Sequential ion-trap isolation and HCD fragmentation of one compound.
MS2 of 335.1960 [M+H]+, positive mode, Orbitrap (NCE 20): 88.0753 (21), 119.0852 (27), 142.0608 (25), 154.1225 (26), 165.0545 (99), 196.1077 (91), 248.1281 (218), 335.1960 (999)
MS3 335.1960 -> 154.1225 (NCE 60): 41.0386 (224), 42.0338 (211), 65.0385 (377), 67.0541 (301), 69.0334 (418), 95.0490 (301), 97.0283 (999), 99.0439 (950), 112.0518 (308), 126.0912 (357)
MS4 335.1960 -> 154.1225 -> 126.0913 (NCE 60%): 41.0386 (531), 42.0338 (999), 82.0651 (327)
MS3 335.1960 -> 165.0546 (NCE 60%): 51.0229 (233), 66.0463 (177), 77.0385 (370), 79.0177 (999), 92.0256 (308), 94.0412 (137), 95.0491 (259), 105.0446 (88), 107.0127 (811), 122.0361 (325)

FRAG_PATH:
C18H27N2O4+ -(C9H11NO3)-> C9H16NO+ -(C2H4)-> C7H12NO+
C18H27N2O4+ -(C9H18N2O)-> C9H9O3+
Q: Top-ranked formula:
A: C18H26N2O4
Q: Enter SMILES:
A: COc1cc(OC)cc(C(=O)NCC2(N3CCOCC3)CCC2)c1
